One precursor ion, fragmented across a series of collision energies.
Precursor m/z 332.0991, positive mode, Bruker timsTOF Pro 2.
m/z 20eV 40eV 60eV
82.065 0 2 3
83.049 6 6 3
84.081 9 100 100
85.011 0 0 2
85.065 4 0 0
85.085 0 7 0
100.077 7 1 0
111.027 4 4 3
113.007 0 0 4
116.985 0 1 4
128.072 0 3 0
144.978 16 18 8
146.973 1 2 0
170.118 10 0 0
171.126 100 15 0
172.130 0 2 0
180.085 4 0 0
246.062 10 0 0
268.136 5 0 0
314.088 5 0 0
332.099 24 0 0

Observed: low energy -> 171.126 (C9H17NO2+) base peak; high energy -> 84.081 (C5H10N+) base peak.
Adduct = [M+H]+
Fragments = 246.062 C10H16NO2S2+, 171.126 C9H17NO2+, 144.978 C5H5OS2+, 84.081 C5H10N+
Formula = C14H21NO4S2
Smiles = Cc1csc(S(=O)(=O)N2CC(C)(C)OC3(CCOC3)C2)c1
